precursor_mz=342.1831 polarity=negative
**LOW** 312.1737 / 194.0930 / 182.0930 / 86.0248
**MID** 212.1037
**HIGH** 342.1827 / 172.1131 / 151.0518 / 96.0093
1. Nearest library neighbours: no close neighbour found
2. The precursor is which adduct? [M-H]-
3. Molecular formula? C19H25N3O3
4. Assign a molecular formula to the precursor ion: C19H24N3O3-
5. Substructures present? alcohol; urea; benzene ring
6. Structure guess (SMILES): CCc1cc(CNC(=O)N(CCO)C2CCCc3ccccc32)on1
7. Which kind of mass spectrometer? Bruker timsTOF Pro 2
8. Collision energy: 20 eV
9. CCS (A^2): 189.7
